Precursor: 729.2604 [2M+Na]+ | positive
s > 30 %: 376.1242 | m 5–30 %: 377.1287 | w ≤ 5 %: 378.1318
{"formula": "C17H18F3N3O2", "precursor_ion": "C34H36F6N6NaO4+", "instrument": "Bruker timsTOF Pro 2", "collision_energy": "60 eV", "ccs": "256.3"}
